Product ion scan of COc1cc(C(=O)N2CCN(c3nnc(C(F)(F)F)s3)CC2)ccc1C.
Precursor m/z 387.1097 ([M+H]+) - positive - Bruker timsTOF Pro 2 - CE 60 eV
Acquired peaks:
s (> 30 %)	91.0552,121.0654,149.0613
m (5–30 %)	77.0397,105.0344,106.0420
w (≤ 5 %)	93.0706
